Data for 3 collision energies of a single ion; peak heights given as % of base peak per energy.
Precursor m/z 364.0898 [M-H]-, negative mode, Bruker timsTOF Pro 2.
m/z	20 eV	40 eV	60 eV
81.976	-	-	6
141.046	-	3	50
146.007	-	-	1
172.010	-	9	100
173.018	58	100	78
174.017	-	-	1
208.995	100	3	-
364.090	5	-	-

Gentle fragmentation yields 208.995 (C9H6ClN2S-) as the main ion, while stronger fragmentation makes 172.010 (C9H4N2S-) the main ion.
Which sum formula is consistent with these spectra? C17H20ClN3O2S. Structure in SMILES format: s1c(Cl)ccc1-c1ncccc1NC(=O)NC1CCC(CO)CC1. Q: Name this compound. 1-[2-(5-chlorothiophen-2-yl)pyridin-3-yl]-3-[(1s,4s)-4-(hydroxymethyl)cyclohexyl]urea.
